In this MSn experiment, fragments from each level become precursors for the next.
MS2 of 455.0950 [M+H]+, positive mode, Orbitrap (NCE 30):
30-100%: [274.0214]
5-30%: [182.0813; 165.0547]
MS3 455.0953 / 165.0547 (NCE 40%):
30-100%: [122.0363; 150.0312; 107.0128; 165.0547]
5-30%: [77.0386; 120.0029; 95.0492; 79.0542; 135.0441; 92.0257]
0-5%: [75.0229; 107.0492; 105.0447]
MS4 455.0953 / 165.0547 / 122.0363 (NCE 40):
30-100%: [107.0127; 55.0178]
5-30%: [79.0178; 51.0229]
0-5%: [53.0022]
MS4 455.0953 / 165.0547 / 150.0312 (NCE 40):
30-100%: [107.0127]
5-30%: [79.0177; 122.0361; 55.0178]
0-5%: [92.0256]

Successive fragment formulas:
C20H19N6O3S2+, minus C11H10N6S2 gives C9H9O3+, minus C2H3O gives C7H6O2+
C20H19N6O3S2+, minus C11H10N6S2 gives C9H9O3+, minus CH3 gives C8H6O3+
Formula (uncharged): C20H18N6O3S2. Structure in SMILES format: c1ccc(NC(=S)NC(=O)c2c(OC)cccc2OC)cc1-c1nn2c(C)nnc2s1. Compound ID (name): 2,6-dimethoxy-N-{[3-(3-methyl[1,2,4]triazolo[3,4-b][1,3,4]thiadiazol-6-yl)phenyl]carbamothioyl}benzamide.
